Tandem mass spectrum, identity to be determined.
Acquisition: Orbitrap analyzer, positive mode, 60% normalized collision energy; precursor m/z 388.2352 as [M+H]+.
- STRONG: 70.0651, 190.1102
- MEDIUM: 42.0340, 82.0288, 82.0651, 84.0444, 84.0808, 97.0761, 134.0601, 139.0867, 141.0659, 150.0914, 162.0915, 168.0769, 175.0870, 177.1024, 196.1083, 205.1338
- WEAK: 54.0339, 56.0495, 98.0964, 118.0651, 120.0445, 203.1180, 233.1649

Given [M+H]+, one obtains M = 388.2352 - 1.0073 = 387.2279 Da.
With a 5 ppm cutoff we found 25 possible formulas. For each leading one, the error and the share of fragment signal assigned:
C17H30FN5O4 -0.7 ppm, 97%
C18H34N3O4P -2.0 ppm, 97%
C20H29N5O3 +2.3 ppm, 100%
C15H30ClN9O +4.5 ppm, 95%
C14H30N9O2P +4.9 ppm, 100%
Tied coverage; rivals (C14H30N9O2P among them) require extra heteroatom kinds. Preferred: C20H29N5O3, +2.3 ppm, RDBE 9.
Key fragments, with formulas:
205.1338 C12H17N2O+, loss of C8H13N3O2
196.1083 C9H14N3O2+, loss of C11H16N2O
190.1102 C11H14N2O+, loss of C9H16N3O2
168.0769 C7H10N3O2+, loss of C13H20N2O
162.0915 C10H12NO+, loss of C10H18N4O2
141.0659 C6H9N2O2+, loss of C14H21N3O
134.0601 C8H8NO+, loss of C12H22N4O2
82.0651 C5H8N+, loss of C15H22N4O3
70.0651 C4H8N+, loss of C16H22N4O3
Substructures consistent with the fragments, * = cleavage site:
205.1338 *CN1CCN(c2ccccc2OC)CC1
196.1083 *CCCNc1cc(=O)n(C)c(=O)n1C
190.1102 *N1CCN(c2ccccc2OC)CC1
168.0769 *CNc1cc(=O)n(C)c(=O)n1C
Annotated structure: urapidil (C20H29N5O3), COc1ccccc1N1CCN(CCCNc2cc(=O)n(C)c(=O)n2C)CC1
So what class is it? Piperazines
